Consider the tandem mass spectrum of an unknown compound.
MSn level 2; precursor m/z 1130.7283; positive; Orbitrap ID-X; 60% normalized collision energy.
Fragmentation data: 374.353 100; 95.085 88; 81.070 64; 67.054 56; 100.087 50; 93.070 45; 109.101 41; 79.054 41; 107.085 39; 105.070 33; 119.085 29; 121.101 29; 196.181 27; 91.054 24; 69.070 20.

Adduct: [M+H]+
Formula: C58H103N3O18
Smiles: C(=O)(O)CC(=O)OC1CC(O)CC(O)C(C)C(O)C(C)=CCCC(C)C(C(C)CC(C)=CCCCCCNC(N)=NC)OC(=O)C(C)C(O)C=CC(C)C(O)CC(O)C(C)C(O)CCC(C)C(O)CC2(O)OC(C1)CC(O)C2O
Name: Guanidylfungin A
